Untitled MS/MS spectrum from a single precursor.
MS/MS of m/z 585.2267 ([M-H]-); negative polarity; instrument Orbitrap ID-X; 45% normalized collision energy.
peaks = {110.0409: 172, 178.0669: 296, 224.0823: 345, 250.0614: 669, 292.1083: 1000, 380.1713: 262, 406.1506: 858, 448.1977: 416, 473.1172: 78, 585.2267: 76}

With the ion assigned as [M-H]-, the free molecule has mass 585.2267 + 1.0073 = 586.2340.
Mass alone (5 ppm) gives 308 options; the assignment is C31H31FN6O5, error 0.0 ppm, RDBE 19.
The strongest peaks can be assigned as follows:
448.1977 C24H26N5O4-, loss of C7H4FNO
406.1506 C21H20N5O4-, loss of C10H10FNO
292.1083 C17H14N3O2-, loss of C14H16FN3O3
250.0614 C14H8N3O2-, loss of C17H22FN3O3
224.0823 C13H10N3O-, loss of C18H20FN3O4
Spectrum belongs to Tyrosine kinase inhibitor (C31H31FN6O5); structure given as O=C(NCCN1CCOCC1)c1cc2c(Oc3ccc(NC(=O)C4(C(=O)Nc5ccc(F)cc5)CC4)cc3)ccnc2[nH]1.
